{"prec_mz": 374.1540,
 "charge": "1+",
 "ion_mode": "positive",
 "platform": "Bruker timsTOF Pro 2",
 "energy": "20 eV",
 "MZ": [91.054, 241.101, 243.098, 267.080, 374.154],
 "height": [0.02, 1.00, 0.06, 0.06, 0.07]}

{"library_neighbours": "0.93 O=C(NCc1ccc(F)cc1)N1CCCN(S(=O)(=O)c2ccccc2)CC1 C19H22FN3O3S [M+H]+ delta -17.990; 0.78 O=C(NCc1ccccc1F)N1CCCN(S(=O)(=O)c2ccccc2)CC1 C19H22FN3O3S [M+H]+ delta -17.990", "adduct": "[M+H]+", "candidate_formulas": "C15H26ClF2NO5 (-0.1 ppm), C10H25FN7O3PS (+1.6 ppm), C19H23N3O3S (+1.9 ppm), C8H20F5N7O4 (-8.0 ppm), C24H23NOS (-8.9 ppm); 87 CHNOPSFCl formulas within 10 ppm", "formula": "C19H23N3O3S", "fragments": "267.080 C12H15N2O3S+", "groups": "sulfonamide, urea, benzene ring", "smiles": "O=C(NCc1ccccc1)N1CCCN(S(=O)(=O)c2ccccc2)CC1", "name": "4-(benzenesulfonyl)-N-benzyl-1,4-diazepane-1-carboxamide"}
